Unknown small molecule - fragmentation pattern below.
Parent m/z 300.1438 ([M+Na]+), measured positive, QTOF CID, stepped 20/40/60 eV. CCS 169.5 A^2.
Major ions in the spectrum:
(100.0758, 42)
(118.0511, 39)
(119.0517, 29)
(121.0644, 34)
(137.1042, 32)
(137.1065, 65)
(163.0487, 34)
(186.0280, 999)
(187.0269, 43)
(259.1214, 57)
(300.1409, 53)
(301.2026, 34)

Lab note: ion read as [M+Na]+, so M = 300.1438 - 22.9892 = 277.1546 Da.
Tolerance 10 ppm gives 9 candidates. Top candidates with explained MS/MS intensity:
C10H20FN5O3 -1.6 ppm, 24%
C13H19N5O2 +2.5 ppm, 90%
C11H24N3O3P -3.4 ppm, 22%
C8H19F4N5O +7.2 ppm, 81%
C10H23N5O2S -9.6 ppm, 21%
Most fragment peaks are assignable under C13H19N5O2, so it is kept (+2.5 ppm, RDBE 7).
Fragments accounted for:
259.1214 C13H15N4O2+, loss of H4NNa
186.0280 C7H5N3NaO2+, loss of C6H14N2
118.0511 C5H7N2Na+, loss of C8H12N3O2
100.0758 C5H10NO+, loss of C8H9N4NaO
Putative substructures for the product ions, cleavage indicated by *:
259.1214 *C(=O)c1cccc(NC(=O)N2CCCN(C)CC2)n1
186.0280 *C(=O)Nc1cccc(C(N)=O)n1
ID: CN1CCCN(C(=O)Nc2cccc(C(N)=O)n2)CC1  FORMULA: C13H19N5O2
